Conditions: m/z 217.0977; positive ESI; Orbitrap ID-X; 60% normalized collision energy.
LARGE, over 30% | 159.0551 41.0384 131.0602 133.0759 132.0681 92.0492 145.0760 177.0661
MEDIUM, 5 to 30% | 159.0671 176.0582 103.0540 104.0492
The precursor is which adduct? [M+H]+
exact_mass_neutral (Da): 216.0899
Which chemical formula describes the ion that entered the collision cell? C12H13N2O2+
Q: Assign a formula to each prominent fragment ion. 159.0551 C9H7N2O+; 131.0602 C8H7N2+; 41.0384 C3H5+
If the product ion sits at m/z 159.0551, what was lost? C3H6O
Q: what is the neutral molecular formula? C12H12N2O2
Which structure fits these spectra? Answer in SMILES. Cc1nc2cc(C(=O)O)ccc2n1C1CC1
